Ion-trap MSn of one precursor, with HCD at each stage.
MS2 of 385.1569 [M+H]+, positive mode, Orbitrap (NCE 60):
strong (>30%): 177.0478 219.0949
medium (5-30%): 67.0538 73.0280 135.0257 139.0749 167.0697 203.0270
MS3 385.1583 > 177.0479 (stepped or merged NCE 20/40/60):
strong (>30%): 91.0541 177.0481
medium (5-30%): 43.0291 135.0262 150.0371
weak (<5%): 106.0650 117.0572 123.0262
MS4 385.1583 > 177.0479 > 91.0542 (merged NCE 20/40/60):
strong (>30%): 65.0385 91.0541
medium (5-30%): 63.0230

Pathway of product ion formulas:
C21H25N2O3S+ -(C12H16O3)-> C9H9N2S+ -(C2H2N2S)-> C7H7+
1. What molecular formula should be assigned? C21H24N2O3S
2. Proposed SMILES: CC(C)c1ccc(-c2csc(NC(=O)C3C4CCC(C4)C3C(=O)O)n2)cc1
